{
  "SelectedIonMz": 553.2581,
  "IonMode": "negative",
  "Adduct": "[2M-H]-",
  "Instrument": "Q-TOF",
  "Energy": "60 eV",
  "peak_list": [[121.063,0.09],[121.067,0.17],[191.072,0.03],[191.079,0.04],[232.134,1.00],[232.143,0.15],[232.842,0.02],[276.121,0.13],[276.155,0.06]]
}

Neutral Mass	277.1314
Formula	C15H19NO4
Precursor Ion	C30H37N2O8-
Smiles	COCc1ccc(C(=O)N2CCCC(C(=O)O)C2)cc1
